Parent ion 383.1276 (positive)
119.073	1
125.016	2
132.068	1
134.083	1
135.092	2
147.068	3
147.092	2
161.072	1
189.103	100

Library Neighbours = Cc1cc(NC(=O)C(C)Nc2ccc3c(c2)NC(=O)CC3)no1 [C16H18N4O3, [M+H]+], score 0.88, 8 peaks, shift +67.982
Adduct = [M+H]+
Formula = C20H19ClN4O2
Precursor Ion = C20H20ClN4O2+
Groups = lactam; aniline nitrogen; benzene ring; aryl chloride
Smiles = CC(Nc1ccc2c(c1)NC(=O)CC2)c1nc(Cc2ccc(Cl)cc2)no1
Name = 7-[(1-{3-[(4-chlorophenyl)methyl]-1,2,4-oxadiazol-5-yl}ethyl)amino]-1,2,3,4-tetrahydroquinolin-2-one
Instrument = Bruker timsTOF Pro 2
Collision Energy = 40 eV
Ccs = 181.3
